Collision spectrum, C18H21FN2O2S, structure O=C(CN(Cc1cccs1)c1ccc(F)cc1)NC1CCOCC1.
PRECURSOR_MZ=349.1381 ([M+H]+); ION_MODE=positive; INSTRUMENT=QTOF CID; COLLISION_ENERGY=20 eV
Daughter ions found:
mass/charge = 97.0107 220.0594 265.1353 315.1497 349.1380
I = 100 4 8 4 6
label = [C5H5S+] [C12H11FNS+] [C14H18FN2O2+] - [C18H22FN2O2S+]
Ion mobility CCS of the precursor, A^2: 184.2
